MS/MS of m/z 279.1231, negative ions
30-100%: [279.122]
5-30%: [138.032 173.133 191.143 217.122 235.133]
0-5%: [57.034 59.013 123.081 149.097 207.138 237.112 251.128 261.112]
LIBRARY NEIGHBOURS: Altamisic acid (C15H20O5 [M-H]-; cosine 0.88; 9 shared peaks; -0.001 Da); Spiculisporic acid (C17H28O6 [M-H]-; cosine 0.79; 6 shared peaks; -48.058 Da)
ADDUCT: [M-H]-
CANDIDATE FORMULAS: C13H22F2O2S (-1.7 ppm), C16H21FOS (+2.4 ppm), C15H20O5 (-2.5 ppm), C8H20N6O3S (-4.9 ppm); 9 CHNOPSFCl formulas within 5 ppm
FORMULA: C15H20O5
FRAGMENTS: 237.112 C13H17O4-, 235.133 C14H19O3-, 217.122 C14H17O2-, 207.138 C13H19O2-, 191.143 C13H19O-, 173.133 C13H17-, 138.032 C7H6O3-
INSTRUMENT: Orbitrap ID-X
COLLISION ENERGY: NCE 20
